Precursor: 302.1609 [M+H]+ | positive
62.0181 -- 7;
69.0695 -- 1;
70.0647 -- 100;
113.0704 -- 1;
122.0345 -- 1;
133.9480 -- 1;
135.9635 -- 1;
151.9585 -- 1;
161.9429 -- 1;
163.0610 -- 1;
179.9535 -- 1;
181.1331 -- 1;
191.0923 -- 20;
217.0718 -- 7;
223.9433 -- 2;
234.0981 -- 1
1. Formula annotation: C15H19N5O2
2. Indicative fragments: 70.0647 = pyrrolinium (proline/pyrrolidine immonium)
3. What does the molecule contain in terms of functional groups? nitrile, urea, pyrrolidine
4. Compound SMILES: N#Cc1nccnc1OC1CCN(C(=O)NC2CCCC2)C1
5. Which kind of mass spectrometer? Orbitrap ID-X
6. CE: 30% (normalized)
